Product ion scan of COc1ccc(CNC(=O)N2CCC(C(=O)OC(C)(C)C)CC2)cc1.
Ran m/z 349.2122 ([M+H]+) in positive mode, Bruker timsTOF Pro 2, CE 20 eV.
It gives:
156.0662 100 / 121.0653 98 / 185.0929 76 / 293.1500 57 / 130.0868 30 / 112.0764 6 / 128.0712 2
